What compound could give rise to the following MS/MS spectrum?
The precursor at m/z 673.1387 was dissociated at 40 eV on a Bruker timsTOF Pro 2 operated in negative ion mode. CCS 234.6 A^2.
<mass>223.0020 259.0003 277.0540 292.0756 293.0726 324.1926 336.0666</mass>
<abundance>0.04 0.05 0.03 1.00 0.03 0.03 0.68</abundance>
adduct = [2M-H]-
neutral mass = 337.0732
precursor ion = C28H29N6O10S2-
formula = C14H15N3O5S
groups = carboxylic acid; sulfonamide; benzene ring; pyrazole
smiles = Cn1ncc(NS(=O)(=O)c2cccc3c2OCCC3)c1C(=O)O
